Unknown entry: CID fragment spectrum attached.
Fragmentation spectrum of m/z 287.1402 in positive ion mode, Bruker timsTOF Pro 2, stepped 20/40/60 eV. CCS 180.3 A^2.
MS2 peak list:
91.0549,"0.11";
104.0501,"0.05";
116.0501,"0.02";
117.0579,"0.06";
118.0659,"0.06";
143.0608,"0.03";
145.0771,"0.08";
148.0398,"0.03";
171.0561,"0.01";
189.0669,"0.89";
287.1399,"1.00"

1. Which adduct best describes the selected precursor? [M+H]+
2. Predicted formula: C16H18N2O3
3. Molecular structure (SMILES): O=C(OCC1CCOCC1)c1ccc(-n2ccnc2)cc1
